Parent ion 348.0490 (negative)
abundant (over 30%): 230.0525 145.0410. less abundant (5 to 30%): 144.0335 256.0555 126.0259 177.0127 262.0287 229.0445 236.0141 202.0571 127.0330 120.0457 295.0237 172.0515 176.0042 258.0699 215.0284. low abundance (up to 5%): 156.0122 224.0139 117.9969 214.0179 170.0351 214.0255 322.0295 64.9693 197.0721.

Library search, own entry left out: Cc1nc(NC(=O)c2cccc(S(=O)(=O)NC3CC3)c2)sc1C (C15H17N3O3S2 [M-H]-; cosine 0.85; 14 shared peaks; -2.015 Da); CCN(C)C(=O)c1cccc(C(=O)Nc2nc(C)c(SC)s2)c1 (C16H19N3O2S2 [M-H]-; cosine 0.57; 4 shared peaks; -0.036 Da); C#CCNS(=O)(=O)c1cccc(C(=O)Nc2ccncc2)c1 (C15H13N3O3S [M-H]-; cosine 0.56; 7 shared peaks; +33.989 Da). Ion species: [M-H]-. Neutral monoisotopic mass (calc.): 349.0555. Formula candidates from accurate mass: C15H13ClFN5S (-0.4 ppm), C15H15N3O3S2 (+2.3 ppm), C11H21ClFNO4S2 (-6.2 ppm), C11H17ClN5O2PS (+9.6 ppm); 106 CHNOPSFCl formulas within 10 ppm. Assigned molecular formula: C15H15N3O3S2. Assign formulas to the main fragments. 230.0525 C12H10N2OS-; 229.0445 C12H9N2OS-; 126.0259 C5H6N2S-. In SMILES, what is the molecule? C#CCNS(=O)(=O)c1cccc(C(=O)Nc2nc(C)c(C)s2)c1. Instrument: Bruker timsTOF Pro 2. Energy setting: 40 eV. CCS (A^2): 181.5.
